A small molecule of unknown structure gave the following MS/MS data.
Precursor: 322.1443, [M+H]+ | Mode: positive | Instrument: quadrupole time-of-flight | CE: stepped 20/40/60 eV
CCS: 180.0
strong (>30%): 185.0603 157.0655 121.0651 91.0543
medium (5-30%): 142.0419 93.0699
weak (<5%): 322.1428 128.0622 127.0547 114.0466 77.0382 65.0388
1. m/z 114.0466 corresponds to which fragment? C9H6+
2. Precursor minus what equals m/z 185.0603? C8H11NO
3. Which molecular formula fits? C20H19NO3
4. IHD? 12
5. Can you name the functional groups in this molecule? amide; methoxy; benzene ring
6. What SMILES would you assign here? COc1ccc2cc(C(=O)NCc3ccccc3OC)ccc2c1
7. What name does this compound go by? 6-methoxy-N-[(2-methoxyphenyl)methyl]naphthalene-2-carboxamide
